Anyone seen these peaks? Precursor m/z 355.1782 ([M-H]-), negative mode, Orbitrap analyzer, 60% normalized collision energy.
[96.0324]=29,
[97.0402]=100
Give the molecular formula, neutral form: C19H24N4O3. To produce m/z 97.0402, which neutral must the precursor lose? C15H18N2O2. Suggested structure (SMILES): Cc1cc(NC(=O)CN2CCC(NC(=O)c3ccccc3C)CC2)no1. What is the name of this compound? 2-methyl-N-(1-{[(5-methyl-1,2-oxazol-3-yl)carbamoyl]methyl}piperidin-4-yl)benzamide.
